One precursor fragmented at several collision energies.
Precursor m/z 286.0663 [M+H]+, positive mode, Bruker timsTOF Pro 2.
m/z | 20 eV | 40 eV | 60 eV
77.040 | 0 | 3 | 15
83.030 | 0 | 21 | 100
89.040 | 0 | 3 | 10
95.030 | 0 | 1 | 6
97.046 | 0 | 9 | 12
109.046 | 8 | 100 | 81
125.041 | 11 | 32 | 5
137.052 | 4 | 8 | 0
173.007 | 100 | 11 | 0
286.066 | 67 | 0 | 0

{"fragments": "173.007 C7H6FO2S+, 109.046 C7H6F+, 97.046 C6H6F+", "formula": "C11H12FN3O3S", "smiles": "Fc1cc(C)ccc1S(=O)(=O)Nc1nnc(CC)o1"}
